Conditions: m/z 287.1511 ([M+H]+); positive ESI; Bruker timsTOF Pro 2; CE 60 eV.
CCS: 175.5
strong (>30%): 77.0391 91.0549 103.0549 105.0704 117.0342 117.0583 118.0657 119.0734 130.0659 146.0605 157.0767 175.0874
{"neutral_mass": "286.1430", "formula": "C15H18N4O2", "precursor_ion": "C15H19N4O2+", "diagnostic_ions": "91.0549 = benzyl/tropylium; 77.0391 = phenyl", "smiles": "CC(C)c1noc(CNc2ccc3c(c2)CCNC3=O)n1"}
